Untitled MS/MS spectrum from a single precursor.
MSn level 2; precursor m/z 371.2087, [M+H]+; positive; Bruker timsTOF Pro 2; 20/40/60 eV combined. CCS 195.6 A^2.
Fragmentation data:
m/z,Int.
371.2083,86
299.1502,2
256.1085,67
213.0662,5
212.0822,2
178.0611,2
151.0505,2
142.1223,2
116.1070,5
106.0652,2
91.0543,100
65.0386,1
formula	C20H26N4O3
smiles	CC1(C)CN(CCNC(=O)c2ccc(=O)n(Cc3ccccc3)n2)CCO1
